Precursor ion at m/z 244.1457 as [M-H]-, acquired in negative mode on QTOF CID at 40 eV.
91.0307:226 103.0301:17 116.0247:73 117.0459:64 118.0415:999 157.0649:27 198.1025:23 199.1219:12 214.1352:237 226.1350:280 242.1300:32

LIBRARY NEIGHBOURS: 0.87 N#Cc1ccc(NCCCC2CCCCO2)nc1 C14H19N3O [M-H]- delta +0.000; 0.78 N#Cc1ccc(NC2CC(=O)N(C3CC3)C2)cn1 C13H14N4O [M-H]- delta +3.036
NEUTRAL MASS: 245.1528
FORMULA: C14H19N3O
PRECURSOR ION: C14H18N3O-
FRAGMENTS: 226.1350 C14H16N3-, 214.1352 C13H16N3-, 118.0415 C6H4N3-, 117.0459 C7H5N2-, 116.0247 C6H2N3-, 91.0307 C5H3N2-
NEUTRAL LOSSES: H2O (water) to 226.1350; CH2O (formaldehyde) to 214.1352
GROUPS: alcohol; nitrile; pyridine
SMILES: N#Cc1ccc(NC2CCCCC2CCO)nc1
